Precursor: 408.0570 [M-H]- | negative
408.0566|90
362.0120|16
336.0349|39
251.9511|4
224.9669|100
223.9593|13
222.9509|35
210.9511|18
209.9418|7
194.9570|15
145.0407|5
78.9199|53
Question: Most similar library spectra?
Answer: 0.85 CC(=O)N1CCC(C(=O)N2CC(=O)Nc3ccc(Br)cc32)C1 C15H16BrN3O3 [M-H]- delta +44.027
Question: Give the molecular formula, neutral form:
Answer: C17H20BrN3O4
Question: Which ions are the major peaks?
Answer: 362.0120 C15H13BrN3O3-; 336.0349 C14H15BrN3O2-; 224.9669 C8H6BrN2O-; 222.9509 C8H4BrN2O-; 210.9511 C7H4BrN2O-; 194.9570 C7H4BrN2-; 145.0407 C8H5N2O-; 78.9199 Br-
Question: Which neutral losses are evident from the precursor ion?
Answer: C2H6O (ethanol) to 362.0120
Question: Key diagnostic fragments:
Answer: 78.9199 = bromide
Question: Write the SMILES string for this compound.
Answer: CCOC(=O)N1CCCC(C(=O)N2CC(=O)Nc3cc(Br)ccc32)C1
Question: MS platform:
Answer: Bruker timsTOF Pro 2
Question: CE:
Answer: 40 eV
Question: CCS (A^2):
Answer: 186.8
